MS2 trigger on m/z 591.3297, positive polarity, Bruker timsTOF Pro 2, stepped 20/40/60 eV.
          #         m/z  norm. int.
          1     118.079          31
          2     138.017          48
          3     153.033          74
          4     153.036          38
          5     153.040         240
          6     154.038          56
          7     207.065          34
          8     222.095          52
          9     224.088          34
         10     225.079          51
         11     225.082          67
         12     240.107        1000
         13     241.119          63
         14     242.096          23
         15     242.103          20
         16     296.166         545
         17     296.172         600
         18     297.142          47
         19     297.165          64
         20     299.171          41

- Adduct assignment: [2M+H]+
- Composition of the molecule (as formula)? C16H25NO2S
- Please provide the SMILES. CS(=O)c1ccc(CNC2CC(C)(C)OC2(C)C)cc1
